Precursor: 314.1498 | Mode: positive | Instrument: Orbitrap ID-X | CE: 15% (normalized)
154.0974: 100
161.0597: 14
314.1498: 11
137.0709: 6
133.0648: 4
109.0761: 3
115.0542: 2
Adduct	[M+H]+
Formula	C17H19N3O3
Fragments	161.0597 C10H9O2+; 154.0974 C7H12N3O+; 137.0709 C7H9N2O+
Smiles	CCn1ccc(CC(=O)NC2CC(C(=O)O)c3ccccc32)n1
